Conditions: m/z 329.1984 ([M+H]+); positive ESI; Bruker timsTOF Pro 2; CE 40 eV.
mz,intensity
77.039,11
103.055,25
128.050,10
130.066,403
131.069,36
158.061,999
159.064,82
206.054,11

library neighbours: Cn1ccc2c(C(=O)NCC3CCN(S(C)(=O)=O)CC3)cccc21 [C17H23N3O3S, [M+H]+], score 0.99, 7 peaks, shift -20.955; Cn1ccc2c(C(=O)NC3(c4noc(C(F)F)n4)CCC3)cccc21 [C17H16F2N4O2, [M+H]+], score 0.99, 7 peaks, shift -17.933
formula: C18H24N4O2
fragments: 158.061 C10H8NO+, 130.066 C9H8N+
smiles: CNC(=O)CN1CCCN(C(=O)c2cccc3c2ccn3C)CC1
